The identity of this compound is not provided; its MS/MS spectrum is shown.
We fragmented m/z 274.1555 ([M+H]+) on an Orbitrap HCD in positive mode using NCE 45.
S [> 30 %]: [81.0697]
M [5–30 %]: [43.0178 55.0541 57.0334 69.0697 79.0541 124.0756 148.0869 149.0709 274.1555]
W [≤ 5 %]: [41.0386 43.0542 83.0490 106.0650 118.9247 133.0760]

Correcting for [M+H]+, the parent compound comes out at 274.1555 - 1.0073 = 273.1482 Da.
Against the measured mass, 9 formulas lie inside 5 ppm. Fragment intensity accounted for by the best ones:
C8H19N9S -0.7 ppm, 82%
C15H19N3O2 +1.8 ppm, 99%
C12H20FN3O3 -2.4 ppm, 83%
C13H24NO3P -4.2 ppm, 83%
Fragment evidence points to C15H19N3O2; deviation +1.8 ppm, 8 rings plus double bonds.
Fragment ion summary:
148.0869 C8H10N3+, loss of C7H10O2
81.0697 C6H9+, loss of C9H11N3O2
79.0541 C6H7+, loss of C9H13N3O2
69.0697 C5H9+, loss of C10H11N3O2
55.0541 C4H7+, loss of C11H13N3O2
Solution: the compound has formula C15H19N3O2 and SMILES Cc1cc(C)nc(-c2noc(C3CCCOCC3)n2)c1.
